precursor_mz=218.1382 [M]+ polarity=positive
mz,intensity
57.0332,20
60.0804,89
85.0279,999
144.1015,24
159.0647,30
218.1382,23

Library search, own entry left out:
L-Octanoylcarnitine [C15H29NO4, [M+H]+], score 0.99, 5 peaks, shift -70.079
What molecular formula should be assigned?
C10H20NO4+
Precursor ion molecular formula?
C10H20NO4+
Major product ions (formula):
159.0647 C7H11O4+, 85.0279 C4H5O2+, 60.0804 C3H10N+
Detected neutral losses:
C3H9N (trimethylamine) to 159.0647
Fingerprint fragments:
85.0279 = acylcarnitine marker; 60.0804 = protonated trimethylamine
Chemical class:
Fatty Acyls / Fatty acid esters
Metabolite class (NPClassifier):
Fatty acids > Fatty esters
Structure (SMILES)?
CCC(=O)OC(CC(=O)O)C[N+](C)(C)C
What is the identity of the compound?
Propionyl-L-Carnitine
From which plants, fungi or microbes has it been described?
Homo sapiens
Which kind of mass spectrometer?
Orbitrap ID-X
Energy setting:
30% (normalized)
